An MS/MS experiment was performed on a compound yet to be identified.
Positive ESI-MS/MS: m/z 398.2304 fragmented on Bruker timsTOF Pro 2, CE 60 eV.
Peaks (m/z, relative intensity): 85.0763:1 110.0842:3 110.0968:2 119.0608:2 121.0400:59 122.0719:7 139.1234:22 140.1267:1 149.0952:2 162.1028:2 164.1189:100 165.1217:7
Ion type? [M+H]+
Determine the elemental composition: C20H27N7O2
Structure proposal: Cc1cc(N2CCCC(N3CCN(C(=O)Nc4ccncc4)CC3)C2=O)n(C)n1
Compound: 4-[1-(1,3-dimethyl-1H-pyrazol-5-yl)-2-oxopiperidin-3-yl]-N-(pyridin-4-yl)piperazine-1-carboxamide
